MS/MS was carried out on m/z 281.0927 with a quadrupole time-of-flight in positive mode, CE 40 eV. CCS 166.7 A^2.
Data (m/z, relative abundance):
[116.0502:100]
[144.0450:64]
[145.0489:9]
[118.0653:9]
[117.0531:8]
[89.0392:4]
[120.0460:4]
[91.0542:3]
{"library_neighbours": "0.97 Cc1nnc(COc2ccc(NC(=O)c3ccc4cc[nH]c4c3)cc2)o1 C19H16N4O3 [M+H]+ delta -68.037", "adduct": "[M+H]+", "candidate_formulas": "C16H12N2O3 (+2.3 ppm), C14H14F2N2S (+3.0 ppm), C7H17N6O2PS (-6.1 ppm), C14H9FN6 (-6.6 ppm), C9H17FN4OS2 (+9.4 ppm); 36 CHNOPSFCl formulas within 10 ppm", "formula": "C16H12N2O3", "precursor_ion": "C16H13N2O3+", "smiles": "O=C(O)c1ccc(NC(=O)c2cccc3cc[nH]c23)cc1", "name": "4-(1H-indole-7-amido)benzoic acid"}
